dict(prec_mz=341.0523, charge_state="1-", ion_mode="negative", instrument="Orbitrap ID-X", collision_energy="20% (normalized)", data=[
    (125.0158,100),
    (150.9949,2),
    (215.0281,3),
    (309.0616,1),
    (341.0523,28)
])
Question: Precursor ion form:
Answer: [M-H]-
Question: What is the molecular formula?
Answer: C18H15ClN2OS
Question: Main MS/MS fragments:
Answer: 125.0158 C7H6Cl-
Question: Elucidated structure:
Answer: Cc1nc(-c2cccc(NC(=O)Cc3ccc(Cl)cc3)c2)cs1
